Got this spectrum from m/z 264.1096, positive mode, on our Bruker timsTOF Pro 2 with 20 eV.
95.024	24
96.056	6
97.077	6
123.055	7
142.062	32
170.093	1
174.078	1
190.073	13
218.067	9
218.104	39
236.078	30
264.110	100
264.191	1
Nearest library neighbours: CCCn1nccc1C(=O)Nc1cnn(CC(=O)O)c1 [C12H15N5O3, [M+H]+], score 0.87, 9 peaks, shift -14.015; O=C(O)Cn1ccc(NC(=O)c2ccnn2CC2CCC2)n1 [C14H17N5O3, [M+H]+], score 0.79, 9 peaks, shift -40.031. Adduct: [M+H]+. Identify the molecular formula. C11H13N5O3. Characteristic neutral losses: C2H4 (ethylene) to 236.078, CH2O2 (formic acid (or H2O + CO)) to 218.104. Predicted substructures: carboxylic acid; amide; pyrazole. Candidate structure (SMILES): c1c(NC(=O)c2ccnn2CC)cnn1CC(=O)O.
